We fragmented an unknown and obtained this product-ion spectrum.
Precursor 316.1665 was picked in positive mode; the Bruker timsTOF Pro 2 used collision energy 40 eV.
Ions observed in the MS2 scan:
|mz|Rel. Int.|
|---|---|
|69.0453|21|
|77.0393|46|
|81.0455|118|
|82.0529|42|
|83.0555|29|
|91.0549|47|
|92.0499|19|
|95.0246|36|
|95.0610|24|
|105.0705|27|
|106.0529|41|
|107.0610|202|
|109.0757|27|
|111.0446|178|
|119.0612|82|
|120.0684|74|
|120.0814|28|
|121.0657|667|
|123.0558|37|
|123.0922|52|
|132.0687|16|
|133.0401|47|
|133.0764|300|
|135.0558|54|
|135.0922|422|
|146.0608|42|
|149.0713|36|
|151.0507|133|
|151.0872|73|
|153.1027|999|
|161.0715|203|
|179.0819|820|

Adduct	[M+H]+
Neutral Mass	315.1583
Precursor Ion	C17H22N3O3+
Fragments	179.0819 C9H11N2O2+; 153.1027 C8H13N2O+; 135.0922 C8H11N2+; 133.0764 C8H9N2+; 121.0657 C8H9O+
Formula	C17H21N3O3
Rdbe	9
Groups	amide, alcohol, benzene ring, imidazole
Smiles	O=C(NCc1cccc(CO)c1)C1CCCOC1c1ncc[nH]1
